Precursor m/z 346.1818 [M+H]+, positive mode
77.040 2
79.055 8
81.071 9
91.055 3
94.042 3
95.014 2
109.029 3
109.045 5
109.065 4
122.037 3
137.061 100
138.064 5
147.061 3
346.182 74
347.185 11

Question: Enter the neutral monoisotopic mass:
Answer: 345.1740
Question: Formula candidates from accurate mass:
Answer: C20H24FNO3 (+1.5 ppm), C18H26F3NS (+2.1 ppm), C16H23N7S (+2.8 ppm), C12H28FN3O5S (+3.3 ppm), C12H23N7O5 (-4.5 ppm); 43 CHNOPSFCl formulas within 10 ppm
Question: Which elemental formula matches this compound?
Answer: C20H24FNO3
Question: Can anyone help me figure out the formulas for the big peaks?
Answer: 109.045 C7H6F+, 81.071 C6H9+
Question: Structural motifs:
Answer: amide; alcohol; benzene ring; pyrrolidine; furan; aryl fluoride
Question: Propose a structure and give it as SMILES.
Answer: CC(C)c1occc1C(=O)N1CCC(CO)(Cc2ccc(F)cc2)C1
Question: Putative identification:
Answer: {3-[(4-fluorophenyl)methyl]-1-[2-(propan-2-yl)furan-3-carbonyl]pyrrolidin-3-yl}methanol
Question: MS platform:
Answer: Bruker timsTOF Pro 2
Question: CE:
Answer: stepped 20/40/60 eV
Question: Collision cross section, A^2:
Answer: 178.9
